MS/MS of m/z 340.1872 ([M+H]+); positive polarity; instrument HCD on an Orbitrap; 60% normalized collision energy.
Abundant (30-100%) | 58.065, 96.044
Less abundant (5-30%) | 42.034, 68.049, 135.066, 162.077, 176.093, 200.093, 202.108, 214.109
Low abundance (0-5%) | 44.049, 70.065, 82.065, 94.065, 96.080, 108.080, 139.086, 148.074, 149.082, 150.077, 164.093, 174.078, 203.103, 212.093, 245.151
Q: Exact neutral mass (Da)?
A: 339.1808
Q: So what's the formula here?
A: C17H21N7O
Q: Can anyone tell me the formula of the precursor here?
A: C17H22N7O+
Q: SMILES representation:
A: N1(c2ncnc3c2ncn3C)CC2CN(Cc3cc(C)no3)CC2C1
Q: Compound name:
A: 9-methyl-6-{5-[(3-methyl-1,2-oxazol-5-yl)methyl]-octahydropyrrolo[3,4-c]pyrrol-2-yl}-9H-purine
